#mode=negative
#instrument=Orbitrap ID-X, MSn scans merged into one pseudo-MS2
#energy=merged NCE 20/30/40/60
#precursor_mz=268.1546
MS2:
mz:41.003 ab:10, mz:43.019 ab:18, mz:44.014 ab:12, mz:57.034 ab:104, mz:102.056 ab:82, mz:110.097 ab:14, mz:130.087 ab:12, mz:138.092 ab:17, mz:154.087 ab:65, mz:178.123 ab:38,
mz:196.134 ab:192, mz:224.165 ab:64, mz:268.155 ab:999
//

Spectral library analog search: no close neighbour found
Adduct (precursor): [M-H]-
Which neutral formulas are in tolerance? C15H24FNS (+2.0 ppm), C12H25F2NOS (-2.3 ppm), C7H20FN7O3 (+2.6 ppm), C14H23NO4 (-3.1 ppm); 6 CHNOPSFCl formulas within 5 ppm
Anyone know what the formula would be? C14H23NO4
What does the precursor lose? CO2 (carbon dioxide) to 224.165
Annotation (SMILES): CCOC(CC)C(=O)N1CCC2(CC1)CC2C(=O)O
